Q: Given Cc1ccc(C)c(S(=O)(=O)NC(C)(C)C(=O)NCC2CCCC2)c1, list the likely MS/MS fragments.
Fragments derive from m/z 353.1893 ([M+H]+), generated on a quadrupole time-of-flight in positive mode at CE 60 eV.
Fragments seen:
major (over 30%)	105.0704 [C8H9+] 79.0548 [C6H7+] 77.0391 [C6H5+] 103.0547 [C8H7+]
moderate (5 to 30%)	91.0548 [C7H7+] 140.1438 [C9H18N+] 83.0861 [C6H11+]
minor (up to 5%)	86.0606 [C4H8NO+]
CCS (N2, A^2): 188.6
